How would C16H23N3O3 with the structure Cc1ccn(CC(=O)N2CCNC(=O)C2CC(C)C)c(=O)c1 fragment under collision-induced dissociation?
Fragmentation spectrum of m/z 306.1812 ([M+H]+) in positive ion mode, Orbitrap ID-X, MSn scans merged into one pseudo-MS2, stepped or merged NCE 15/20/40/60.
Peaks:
>30%: m/z 150.055 / 122.060 / 94.065
5-30%: m/z 140.071 / 110.060 / 93.057 / 67.054 / 65.039
